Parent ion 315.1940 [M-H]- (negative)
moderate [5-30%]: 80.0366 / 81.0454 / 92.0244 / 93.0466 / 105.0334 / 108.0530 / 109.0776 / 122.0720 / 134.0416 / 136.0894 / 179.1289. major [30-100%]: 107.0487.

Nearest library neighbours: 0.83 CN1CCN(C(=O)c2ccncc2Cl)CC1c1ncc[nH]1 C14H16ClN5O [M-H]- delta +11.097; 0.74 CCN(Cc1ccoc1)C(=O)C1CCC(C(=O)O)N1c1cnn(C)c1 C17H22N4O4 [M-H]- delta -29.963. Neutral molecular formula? C16H24N6O. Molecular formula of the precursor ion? C16H23N6O-. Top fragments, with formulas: 122.0720 C6H8N3-, 109.0776 C6H9N2-, 93.0466 C5H5N2-. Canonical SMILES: CCCn1cc(C(=O)N2CCN(CC)C(c3ncc[nH]3)C2)cn1. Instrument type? Bruker timsTOF Pro 2. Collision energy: 60 eV. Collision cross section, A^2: 174.9.
